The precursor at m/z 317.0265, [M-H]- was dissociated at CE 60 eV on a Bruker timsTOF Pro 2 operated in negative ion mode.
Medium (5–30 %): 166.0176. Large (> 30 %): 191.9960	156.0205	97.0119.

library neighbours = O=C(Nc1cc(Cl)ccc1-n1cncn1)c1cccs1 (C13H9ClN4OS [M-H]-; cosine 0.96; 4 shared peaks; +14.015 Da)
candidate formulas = C13H11N4O2PS (-0.8 ppm), C14H11ClN4OS (-1.4 ppm), C10H9F2N4O4P (+2.6 ppm), C9H6ClF3N8 (-5.7 ppm); 89 CHNOPSFCl formulas within 10 ppm
formula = C14H11ClN4OS
smiles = Cc1ccc(C(=O)Nc2cc(Cl)ccc2-n2cncn2)s1
